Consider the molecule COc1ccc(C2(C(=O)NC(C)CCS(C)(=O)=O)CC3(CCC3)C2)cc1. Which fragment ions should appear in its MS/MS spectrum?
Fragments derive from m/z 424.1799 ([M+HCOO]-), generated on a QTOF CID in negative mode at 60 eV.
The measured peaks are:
[63.9619,25] O2S-; [78.9860,100] CH3O2S-; [157.0661,4] C11H9O-; [185.0968,24] C13H13O-
CCS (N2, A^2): 198.5
